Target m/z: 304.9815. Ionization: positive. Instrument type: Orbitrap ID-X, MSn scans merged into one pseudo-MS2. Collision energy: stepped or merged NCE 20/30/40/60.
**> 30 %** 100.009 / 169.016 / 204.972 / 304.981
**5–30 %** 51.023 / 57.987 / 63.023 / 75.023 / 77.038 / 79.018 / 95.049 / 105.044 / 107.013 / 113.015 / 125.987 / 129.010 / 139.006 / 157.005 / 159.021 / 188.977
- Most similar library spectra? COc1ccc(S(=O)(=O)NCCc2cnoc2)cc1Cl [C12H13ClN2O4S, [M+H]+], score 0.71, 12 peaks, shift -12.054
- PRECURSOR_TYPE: [M+H]+
- What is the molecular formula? C10H9ClN2O3S2
- Which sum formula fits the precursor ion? C10H10ClN2O3S2+
- Product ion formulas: 204.972 C7H6ClO3S+, 188.977 C7H6ClO2S+, 129.010 C6H6ClO+, 125.987 C6H3ClO+, 113.015 C6H6Cl+, 100.009 C3H4N2S+, 77.038 C6H5+, 75.023 C6H3+
- Which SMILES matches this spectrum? O(C)c1cc(S(=O)(=O)Nc2nccs2)ccc1Cl
